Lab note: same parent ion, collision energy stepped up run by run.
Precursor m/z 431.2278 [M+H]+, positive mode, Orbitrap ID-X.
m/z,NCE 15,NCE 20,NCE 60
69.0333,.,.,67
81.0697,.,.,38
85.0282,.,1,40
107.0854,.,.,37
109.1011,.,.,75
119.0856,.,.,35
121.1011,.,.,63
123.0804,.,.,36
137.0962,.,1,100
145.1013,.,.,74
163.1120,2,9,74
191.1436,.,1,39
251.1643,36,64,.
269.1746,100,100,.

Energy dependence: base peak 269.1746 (C15H25O4+) at low CE -> 137.0962 (C9H13O+) at high CE.
Fragments: 269.1746 C15H25O4+, 251.1643 C15H23O3+, 191.1436 C13H19O+, 163.1120 C11H15O+, 145.1013 C11H13+, 137.0962 C9H13O+, 123.0804 C8H11O+, 121.1011 C9H13+
Formula: C21H34O9
Class: Prenol lipids / Terpene glycosides
Smiles: CC1=C2CC(O)(C(C)(C)O)C(OC3OC(CO)C(O)C(O)C3O)CC(C)C2CC1=O
Reported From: Gardenia jasminoides
